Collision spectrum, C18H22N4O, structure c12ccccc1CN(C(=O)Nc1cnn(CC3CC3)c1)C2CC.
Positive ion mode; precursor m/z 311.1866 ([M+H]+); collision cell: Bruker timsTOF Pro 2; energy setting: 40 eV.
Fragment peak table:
91.055 / 0.23 = C7H7+, 110.036 / 0.23 = C4H4N3O+, 115.055 / 0.02 = C9H7+, 116.062 / 0.05 = C9H8+, 122.036 / 0.15 = C5H4N3O+, 129.071 / 0.08 = C10H9+, 131.086 / 1.00 = C10H11+, 146.097 / 0.02 = C10H12N+, 148.113 / 0.06 = C10H14N+, 164.082 / 0.12 = C8H10N3O+, 257.140 / 0.03 = C14H17N4O+
Ion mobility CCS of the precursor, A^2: 184.2
